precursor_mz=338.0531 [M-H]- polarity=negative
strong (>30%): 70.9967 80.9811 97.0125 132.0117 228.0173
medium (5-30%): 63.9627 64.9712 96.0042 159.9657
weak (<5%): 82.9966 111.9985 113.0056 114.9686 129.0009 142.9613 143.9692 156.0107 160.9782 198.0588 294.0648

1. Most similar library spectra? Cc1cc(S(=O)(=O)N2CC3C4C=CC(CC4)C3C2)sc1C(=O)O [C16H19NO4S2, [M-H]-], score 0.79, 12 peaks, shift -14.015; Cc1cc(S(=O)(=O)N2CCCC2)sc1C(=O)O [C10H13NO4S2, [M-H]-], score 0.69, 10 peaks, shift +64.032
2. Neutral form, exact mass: 339.0599
3. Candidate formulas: C9H16F3NO7S (+1.2 ppm), C15H17NO4S2 (+1.4 ppm), C11H16F2N3O3PS (-4.2 ppm), C12H15F2NO6S (+4.6 ppm), C10H21ClF2NO3PS (-9.6 ppm); 95 CHNOPSFCl formulas within 10 ppm
4. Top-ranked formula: C15H17NO4S2
5. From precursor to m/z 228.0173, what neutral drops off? C6H6O2
6. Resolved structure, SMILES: Cc1cc(S(=O)(=O)N2CC3C4C=CC(C4)C3C2)sc1C(=O)O
7. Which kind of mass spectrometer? Bruker timsTOF Pro 2
8. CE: 60 eV
9. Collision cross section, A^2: 248.1
